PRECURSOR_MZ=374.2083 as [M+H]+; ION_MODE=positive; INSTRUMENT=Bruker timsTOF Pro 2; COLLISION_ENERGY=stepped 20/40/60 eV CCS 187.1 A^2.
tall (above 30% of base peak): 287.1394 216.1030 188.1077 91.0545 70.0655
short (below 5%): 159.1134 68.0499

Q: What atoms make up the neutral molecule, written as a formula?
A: C20H27N3O4
Q: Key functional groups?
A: amide, benzene ring, morpholine, pyrrolidine
Q: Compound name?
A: N-methyl-N-[2-(morpholin-4-yl)-2-oxoethyl]-1-(2-phenylacetyl)pyrrolidine-2-carboxamide
Q: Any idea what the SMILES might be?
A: CN(CC(=O)N1CCOCC1)C(=O)C1CCCN1C(=O)Cc1ccccc1
